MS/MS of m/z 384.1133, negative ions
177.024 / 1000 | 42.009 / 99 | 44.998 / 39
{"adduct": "[M+HCOO]-", "candidate_formulas": "C13H22FNO6S (-0.3 ppm), C9H18F5N5OS (-0.4 ppm), C17H17N5OS (-0.8 ppm), C9H16ClF2N9O (+4.9 ppm), C12H12F3N9 (-5.0 ppm); 32 CHNOPSFCl formulas within 5 ppm", "formula": "C17H17N5OS", "precursor_ion": "C18H18N5O3S-", "groups": "amide, thioether, benzene ring", "smiles": "Cc1cccc(NC(=O)CCSc2nnnn2-c2ccccc2)c1", "name": "N-(3-methylphenyl)-3-[(1-phenyl-1H-tetraazol-5-yl)sulfanyl]propanamide", "instrument": "Orbitrap ID-X", "collision_energy": "NCE 15"}
